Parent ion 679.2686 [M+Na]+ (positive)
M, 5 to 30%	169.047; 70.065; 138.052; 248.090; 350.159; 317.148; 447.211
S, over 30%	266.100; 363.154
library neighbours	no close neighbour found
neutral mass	656.2793
formula	C30H44N2O14
diagnostic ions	70.065 = pyrrolinium (proline/pyrrolidine immonium)
rdbe	10
smiles	O=C(OCOC(=O)C1CCCN1C(=O)CCCCC(=O)N1CCCC1C(=O)OCOC(=O)OC1CCOCC1)OC1CCOCC1
name	amyloid P-IN-1
instrument	Orbitrap ID-X
collision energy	NCE 20/45/60 merged
